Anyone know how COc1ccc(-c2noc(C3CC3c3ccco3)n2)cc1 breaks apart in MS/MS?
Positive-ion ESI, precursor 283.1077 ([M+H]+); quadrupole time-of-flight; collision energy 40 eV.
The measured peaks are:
tall (30-100%): 77.0387 [C6H5+] / 79.0544 [C6H7+] / 107.0490 [C7H7O+] / 222.0783 [C14H10N2O+]
medium (5-30%): 95.0138 / 134.0617 / 135.0443 / 149.0712 [C8H9N2O+] / 172.0630 [C10H8N2O+] / 173.0716 [C10H9N2O+] / 200.0581 [C11H8N2O2+] / 212.0943 [C13H12N2O+] / 215.0811 [C12H11N2O2+] / 223.0608 / 240.0892 [C14H12N2O2+] / 253.0986 [C15H13N2O2+]
